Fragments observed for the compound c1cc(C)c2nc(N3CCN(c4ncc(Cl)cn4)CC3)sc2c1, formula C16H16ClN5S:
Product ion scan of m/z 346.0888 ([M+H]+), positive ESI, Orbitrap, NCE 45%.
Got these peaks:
114.0107 2
129.0208 3
150.0369 5 C8H8NS+
156.0321 100 C6H7ClN3+
164.0525 3
179.0635 3 C9H11N2S+
182.0478 23 C8H9ClN3+
191.0636 86 C10H11N2S+
217.0793 4 C12H13N2S+
303.0454 3 C14H12ClN4S+
346.0881 16 C16H17ClN5S+
